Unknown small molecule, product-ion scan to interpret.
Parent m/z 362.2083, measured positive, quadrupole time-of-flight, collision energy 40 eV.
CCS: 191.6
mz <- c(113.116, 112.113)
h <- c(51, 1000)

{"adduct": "[M+H]+", "formula": "C19H27N3O4", "smiles": "CC(C)(C(=O)O)C(=O)Nc1cccc(NC(=O)CN2CCCCCC2)c1", "name": "2-({3-[2-(azepan-1-yl)acetamido]phenyl}carbamoyl)-2,2-dimethylacetic acid"}
